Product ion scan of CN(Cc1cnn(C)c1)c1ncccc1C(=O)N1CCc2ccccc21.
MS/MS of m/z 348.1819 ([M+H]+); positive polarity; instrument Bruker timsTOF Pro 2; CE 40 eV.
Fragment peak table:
95.060, 1.00 | 132.081, 0.28 | 149.071, 0.16
Ion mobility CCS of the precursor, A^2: 184.3
